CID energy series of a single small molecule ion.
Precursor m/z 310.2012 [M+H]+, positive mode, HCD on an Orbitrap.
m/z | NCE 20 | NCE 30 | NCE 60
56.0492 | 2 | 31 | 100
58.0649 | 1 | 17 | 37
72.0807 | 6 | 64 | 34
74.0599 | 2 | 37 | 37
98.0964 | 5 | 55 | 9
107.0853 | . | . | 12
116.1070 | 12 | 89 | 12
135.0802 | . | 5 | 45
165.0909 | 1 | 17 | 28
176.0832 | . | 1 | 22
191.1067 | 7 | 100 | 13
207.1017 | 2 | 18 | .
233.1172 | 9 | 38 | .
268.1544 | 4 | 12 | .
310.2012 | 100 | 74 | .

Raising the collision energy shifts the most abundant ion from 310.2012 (C17H28NO4+) to 56.0492 (C3H6N+).
fragments: 268.1544 C14H22NO4+, 233.1172 C14H17O3+, 207.1017 C12H15O3+, 191.1067 C12H15O2+, 176.0832 C11H12O2+, 165.0909 C10H13O2+, 135.0802 C9H11O+, 116.1070 C6H14NO+
formula: C17H27NO4
class: Benzenoids / Phenol esters
smiles: CC(=O)Oc1c(C)cc(OCC(O)CNC(C)C)c(C)c1C
name: Metipranolol
